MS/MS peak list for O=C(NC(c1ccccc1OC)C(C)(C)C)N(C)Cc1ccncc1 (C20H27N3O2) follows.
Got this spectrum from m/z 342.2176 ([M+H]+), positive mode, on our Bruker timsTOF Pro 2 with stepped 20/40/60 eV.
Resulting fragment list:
strong (>30%): 91.0543 121.0653 121.0766 135.0810 166.0981 177.1282 342.2182
medium (5-30%): 105.0702
Collision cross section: 188.5
